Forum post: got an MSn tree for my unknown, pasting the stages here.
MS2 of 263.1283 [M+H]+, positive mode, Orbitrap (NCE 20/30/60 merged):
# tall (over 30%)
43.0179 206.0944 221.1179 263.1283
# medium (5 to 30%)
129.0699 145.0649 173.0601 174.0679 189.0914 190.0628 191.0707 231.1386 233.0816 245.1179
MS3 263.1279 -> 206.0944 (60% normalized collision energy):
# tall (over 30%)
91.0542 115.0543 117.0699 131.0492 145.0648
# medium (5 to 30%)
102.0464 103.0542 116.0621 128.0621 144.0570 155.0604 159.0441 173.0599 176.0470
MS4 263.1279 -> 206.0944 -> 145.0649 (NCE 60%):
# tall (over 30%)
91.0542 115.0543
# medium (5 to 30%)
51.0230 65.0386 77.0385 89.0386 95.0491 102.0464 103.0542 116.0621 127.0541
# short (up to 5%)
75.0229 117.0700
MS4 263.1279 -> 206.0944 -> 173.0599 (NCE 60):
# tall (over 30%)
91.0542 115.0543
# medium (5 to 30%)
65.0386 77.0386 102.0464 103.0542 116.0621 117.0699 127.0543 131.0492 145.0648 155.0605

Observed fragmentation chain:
C15H19O4+ -(C3H5O)-> C12H14O3+ -(C2H5O2)-> C10H9O+
C15H19O4+ -(C3H5O)-> C12H14O3+ -(CH5O)-> C11H9O2+
FORMULA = C15H18O4
SMILES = COc1cc(C(C)=O)c(OC)c2c1OC(C)(C)C=C2
NAME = Ethanone, 1-(5,8-dimethoxy-2,2-dimethyl-2H-1-benzopyran-6-yl)-
